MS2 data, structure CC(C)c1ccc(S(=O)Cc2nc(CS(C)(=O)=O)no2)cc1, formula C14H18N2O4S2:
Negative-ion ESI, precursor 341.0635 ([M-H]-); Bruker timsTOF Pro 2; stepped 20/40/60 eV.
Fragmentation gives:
m/z 341.065[98.8] C14H17N2O4S2-, 167.054[33.7] C9H11OS-, 152.030[6.6] C8H8OS-, 151.059[100.0] C9H11S-, 151.023[2.8] C8H7OS-, 136.035[34.9] C8H8S-, 135.082[10.2], 135.028[33.0] C8H7S-, 123.999[2.9] C6H4OS-, 117.997[34.2], 102.972[5.8], 95.026[37.9] C4H3N2O-.
Collision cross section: 184.0
